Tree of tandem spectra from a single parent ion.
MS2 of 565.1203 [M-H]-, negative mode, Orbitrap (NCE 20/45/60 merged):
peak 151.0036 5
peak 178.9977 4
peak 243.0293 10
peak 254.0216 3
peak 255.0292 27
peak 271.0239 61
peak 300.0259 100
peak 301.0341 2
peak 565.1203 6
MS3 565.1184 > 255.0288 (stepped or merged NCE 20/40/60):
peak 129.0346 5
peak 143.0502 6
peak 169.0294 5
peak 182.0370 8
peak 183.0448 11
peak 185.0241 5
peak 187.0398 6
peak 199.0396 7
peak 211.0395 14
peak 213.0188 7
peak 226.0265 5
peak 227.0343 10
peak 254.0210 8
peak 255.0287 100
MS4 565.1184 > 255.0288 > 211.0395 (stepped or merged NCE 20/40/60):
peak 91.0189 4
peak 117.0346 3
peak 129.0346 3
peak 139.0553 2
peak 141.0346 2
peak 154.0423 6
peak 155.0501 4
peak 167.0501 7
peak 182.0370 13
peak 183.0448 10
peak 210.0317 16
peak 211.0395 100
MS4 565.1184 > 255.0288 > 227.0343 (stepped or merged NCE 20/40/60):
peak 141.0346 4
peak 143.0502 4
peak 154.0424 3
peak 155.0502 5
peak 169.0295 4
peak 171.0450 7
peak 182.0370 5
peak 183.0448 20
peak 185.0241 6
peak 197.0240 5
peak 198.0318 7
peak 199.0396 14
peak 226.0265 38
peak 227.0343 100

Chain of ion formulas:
C25H25O15- -(C11H18O10)-> C14H7O5- -(CO2)-> C13H7O3-
C25H25O15- -(C11H18O10)-> C14H7O5- -(CO)-> C13H7O4-
What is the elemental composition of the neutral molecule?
C25H26O15
Class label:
Flavonoid glycosides
How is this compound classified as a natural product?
Shikimates and Phenylpropanoids > Flavonoids > Flavonols
Best-matching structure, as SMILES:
O=c1c(OC2OC(CO)C(O)C2OC2OCC(O)C(O)C2O)c(-c2ccc(O)c(O)c2)oc2cc(O)cc(O)c12
Structure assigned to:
Quercetin 3-xylosyl-(1->2)-alpha-L-arabinofuranoside
Isolated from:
Persoonia gunnii, Cenarrhenes nitida and 2 more
